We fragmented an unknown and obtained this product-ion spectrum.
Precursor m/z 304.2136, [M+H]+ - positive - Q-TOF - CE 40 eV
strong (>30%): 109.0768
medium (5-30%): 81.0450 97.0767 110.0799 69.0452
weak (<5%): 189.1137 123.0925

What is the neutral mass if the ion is [M+H]+? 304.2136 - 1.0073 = 303.2063 Da.
Filtering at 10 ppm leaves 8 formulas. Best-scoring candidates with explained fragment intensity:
C16H25N5O +1.4 ppm, 95%
C13H26FN5O2 -2.4 ppm, 93%
C14H30N3O2P -4.1 ppm, 95%
C13H29N5OS -9.8 ppm, 93%
Coverage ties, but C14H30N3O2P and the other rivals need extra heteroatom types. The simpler C16H25N5O is right (+1.4 ppm; RDBE 7).
Given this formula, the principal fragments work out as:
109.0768 C6H9N2+, loss of C10H17N3O
97.0767 C5H9N2+, loss of C11H17N3O
81.0450 C4H5N2+, loss of C12H21N3O
69.0452 C3H5N2+, loss of C13H21N3O
Give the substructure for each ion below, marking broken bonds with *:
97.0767 *c1cncn1CC
The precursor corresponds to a C16H25N5O species with structure CCn1cncc1CNC1CCOC1c1ccnn1C(C)C.
